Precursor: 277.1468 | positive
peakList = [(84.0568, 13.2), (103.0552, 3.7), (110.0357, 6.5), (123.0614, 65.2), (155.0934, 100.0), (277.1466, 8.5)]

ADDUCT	[M+H]+
NEUTRAL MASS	276.1386
FORMULA	C14H17FN4O
SMILES	CCN(C(=O)Nc1cn[nH]c1)C(C)c1ccc(F)cc1
INSTRUMENT	Bruker timsTOF Pro 2
COLLISION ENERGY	20 eV
CCS	163.2
